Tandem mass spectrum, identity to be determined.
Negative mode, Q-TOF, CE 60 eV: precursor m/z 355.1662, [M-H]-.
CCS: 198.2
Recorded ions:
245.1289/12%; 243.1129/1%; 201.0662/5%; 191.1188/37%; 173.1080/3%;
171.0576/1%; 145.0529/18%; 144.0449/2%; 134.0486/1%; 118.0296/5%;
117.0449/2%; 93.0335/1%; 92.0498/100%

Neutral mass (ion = [M-H]-): 355.1662 + 1.0073 = 356.1735 Da.
60 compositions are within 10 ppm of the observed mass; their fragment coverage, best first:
C20H24N2O4 -0.4 ppm, 100%
C15H25ClN6O2 +2.0 ppm, 100%
C14H25N6O3P +2.5 ppm, 100%
C13H21FN8O3 +4.0 ppm, 100%
C18H23F3N2O2 +6.5 ppm, 100%
Equal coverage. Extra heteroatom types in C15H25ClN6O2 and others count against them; C20H24N2O4 stands (-0.4 ppm, RDBE 10).
Interpreting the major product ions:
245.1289 C14H17N2O2-, loss of C6H6O2
201.0662 C11H9N2O2-, loss of C9H14O2
191.1188 C11H15N2O-, loss of C9H8O3
118.0296 C7H4NO-, loss of C13H19NO3
92.0498 C6H6N-, loss of C14H17NO4
Candidate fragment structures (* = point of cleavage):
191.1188 *Nc1ccc(C(=O)NCC(C)C)cc1
92.0498 *Nc1ccc(*)cc1
The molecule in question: 3-({4-[(2-methylpropyl)carbamoyl]phenyl}carbamoyl)bicyclo[2.2.1]hept-5-ene-2-carboxylic acid (C20H24N2O4), SMILES c1(NC(=O)C2C3C=CC(C3)C2C(=O)O)ccc(C(=O)NCC(C)C)cc1.
